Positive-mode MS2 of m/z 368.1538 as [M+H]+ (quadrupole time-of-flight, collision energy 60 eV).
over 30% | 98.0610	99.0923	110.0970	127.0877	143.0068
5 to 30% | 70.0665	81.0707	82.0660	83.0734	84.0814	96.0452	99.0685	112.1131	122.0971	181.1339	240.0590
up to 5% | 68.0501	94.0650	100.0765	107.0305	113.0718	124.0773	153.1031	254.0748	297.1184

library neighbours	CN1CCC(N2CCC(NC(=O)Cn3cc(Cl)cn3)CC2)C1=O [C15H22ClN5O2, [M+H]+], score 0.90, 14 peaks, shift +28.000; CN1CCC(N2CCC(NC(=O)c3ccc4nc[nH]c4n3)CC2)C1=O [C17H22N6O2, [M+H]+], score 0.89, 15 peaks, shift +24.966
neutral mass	367.1463
formula	C18H23ClFN3O2
fragments	143.0068 C7H5ClF+; 127.0877 C6H11N2O+; 110.0970 C7H12N+
groups	amide, lactam, tertiary amine, benzene ring, piperidine, aryl fluoride, aryl chloride
smiles	C1CC(NC(=O)Cc2cccc(Cl)c2F)CCN1C1CCN(C)C1=O
